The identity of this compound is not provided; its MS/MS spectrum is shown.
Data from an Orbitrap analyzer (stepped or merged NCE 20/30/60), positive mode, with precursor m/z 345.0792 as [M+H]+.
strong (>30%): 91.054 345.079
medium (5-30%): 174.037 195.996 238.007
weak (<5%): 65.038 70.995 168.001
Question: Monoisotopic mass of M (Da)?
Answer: 344.0728
Question: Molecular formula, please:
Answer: C18H14ClFN2O2
Question: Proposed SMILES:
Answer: Cc1onc(-c2c(F)cccc2Cl)c1C(=O)NCc1ccccc1
